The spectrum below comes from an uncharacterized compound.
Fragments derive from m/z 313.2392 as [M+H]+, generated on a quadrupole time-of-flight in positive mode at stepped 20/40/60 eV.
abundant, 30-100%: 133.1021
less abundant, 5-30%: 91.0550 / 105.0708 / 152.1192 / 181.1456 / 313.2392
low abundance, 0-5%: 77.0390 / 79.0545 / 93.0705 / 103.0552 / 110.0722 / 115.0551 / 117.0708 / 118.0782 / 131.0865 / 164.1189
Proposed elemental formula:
C19H28N4
Compound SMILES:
Cc1cc(C)c(CNCCc2nnc3n2CCCCC3)c(C)c1
